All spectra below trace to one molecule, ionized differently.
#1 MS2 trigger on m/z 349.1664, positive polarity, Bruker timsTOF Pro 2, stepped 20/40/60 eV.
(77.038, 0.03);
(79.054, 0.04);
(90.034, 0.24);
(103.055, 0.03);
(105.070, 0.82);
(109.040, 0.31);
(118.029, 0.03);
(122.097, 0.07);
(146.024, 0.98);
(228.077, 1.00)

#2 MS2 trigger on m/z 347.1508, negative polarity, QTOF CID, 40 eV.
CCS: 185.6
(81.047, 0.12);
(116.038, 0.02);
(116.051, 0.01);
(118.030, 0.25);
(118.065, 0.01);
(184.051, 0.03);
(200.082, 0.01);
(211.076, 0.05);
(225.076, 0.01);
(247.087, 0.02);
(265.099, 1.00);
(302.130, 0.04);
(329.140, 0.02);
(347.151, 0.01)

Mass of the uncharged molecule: 348.1591 from 349.1664 as [M+H]+, 348.1581 from 347.1508 as [M-H]-.
1. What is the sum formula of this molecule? C20H20N4O2
2. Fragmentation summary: from the [M+H]+ precursor, 228.077 C12H10N3O2+; 146.024 C8H4NO2+; 109.040 C5H5N2O+; 105.070 C8H9+; 90.034 C6H4N+
3. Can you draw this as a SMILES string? Cc1ccc(CNC(=O)c2ccccc2NC(=O)c2ccnn2C)cc1
